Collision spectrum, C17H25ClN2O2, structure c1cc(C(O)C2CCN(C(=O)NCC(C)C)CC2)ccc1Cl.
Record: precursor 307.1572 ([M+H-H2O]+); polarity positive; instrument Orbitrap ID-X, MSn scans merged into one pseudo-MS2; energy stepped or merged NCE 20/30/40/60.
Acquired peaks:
# Dominant, > 30 %
208.0889
# Intermediate, 5–30 %
125.0152,83.0729,166.0418,130.0652,56.0494,307.1578,82.0650
